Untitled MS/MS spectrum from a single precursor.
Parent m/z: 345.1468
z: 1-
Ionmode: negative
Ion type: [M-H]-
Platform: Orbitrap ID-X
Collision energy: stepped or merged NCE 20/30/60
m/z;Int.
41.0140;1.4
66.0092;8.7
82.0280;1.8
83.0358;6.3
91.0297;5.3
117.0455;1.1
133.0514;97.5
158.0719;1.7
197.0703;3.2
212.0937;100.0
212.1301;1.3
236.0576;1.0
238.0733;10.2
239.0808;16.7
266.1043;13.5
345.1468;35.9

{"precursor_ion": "C19H17N6O-", "formula": "C19H18N6O", "groups": "amide, aniline nitrogen, benzene ring, pyridine", "smiles": "CC1=C(C(=O)Nc2ccccc2C)C(c2cccnc2)n2ncnc2N1"}
